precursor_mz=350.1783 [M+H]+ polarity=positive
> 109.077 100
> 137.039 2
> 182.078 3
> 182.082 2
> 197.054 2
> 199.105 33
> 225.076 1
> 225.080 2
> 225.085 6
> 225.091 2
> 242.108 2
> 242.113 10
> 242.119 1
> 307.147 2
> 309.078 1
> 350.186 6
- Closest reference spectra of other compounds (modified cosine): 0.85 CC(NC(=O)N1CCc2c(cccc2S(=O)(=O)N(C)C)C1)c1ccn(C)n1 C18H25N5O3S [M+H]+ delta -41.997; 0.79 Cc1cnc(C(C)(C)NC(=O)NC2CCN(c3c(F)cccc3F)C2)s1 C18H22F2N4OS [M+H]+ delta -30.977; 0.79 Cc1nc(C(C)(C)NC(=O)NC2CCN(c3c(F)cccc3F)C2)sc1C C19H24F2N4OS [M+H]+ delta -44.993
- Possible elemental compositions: C17H29F2NS2 (+0.2 ppm), C17H21F2N5O (-1.1 ppm), C20H20FN5 (+2.1 ppm), C16H29Cl2N3O (+6.5 ppm); 41 CHNOPSFCl formulas within 10 ppm
- Anyone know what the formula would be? C17H21F2N5O
- Parent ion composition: C17H22F2N5O+
- Sum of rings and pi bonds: 9
- Propose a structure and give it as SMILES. CC(NC(=O)NC1CCN(c2ccc(F)cc2F)C1)c1cnn(C)c1
- Instrument: Bruker timsTOF Pro 2
- Which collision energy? 20 eV
- Collision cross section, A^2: 182.5
